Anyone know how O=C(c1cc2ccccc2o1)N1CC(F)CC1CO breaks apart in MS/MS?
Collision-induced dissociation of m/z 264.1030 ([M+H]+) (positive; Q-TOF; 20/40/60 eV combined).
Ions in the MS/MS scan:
82.066 2
89.039 51
102.072 10
145.029 100
146.062 2
246.093 22
264.104 28
